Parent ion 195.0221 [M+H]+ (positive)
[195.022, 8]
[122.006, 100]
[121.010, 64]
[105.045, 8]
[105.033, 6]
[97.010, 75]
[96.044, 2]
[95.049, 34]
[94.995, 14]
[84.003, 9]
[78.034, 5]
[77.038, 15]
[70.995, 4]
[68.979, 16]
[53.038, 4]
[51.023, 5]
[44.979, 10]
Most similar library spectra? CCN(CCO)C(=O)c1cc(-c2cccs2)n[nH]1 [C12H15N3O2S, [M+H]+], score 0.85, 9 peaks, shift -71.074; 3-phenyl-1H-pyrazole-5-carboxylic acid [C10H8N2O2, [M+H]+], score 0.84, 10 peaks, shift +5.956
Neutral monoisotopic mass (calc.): 194.0150
Write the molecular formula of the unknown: C8H6N2O2S
In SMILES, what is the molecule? O=C(O)c1cc(-c2cccs2)[nH]n1
Instrument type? Orbitrap ID-X
Energy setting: NCE 60
